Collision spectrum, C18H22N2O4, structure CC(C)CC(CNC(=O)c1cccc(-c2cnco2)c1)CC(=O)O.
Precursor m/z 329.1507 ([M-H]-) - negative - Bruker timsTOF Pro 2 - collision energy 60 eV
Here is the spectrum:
# SHORT
221.0816
# MEDIUM
115.0413 [C5H7O3-], 117.0214, 197.0322
# TALL
144.0457 [C9H6NO-]
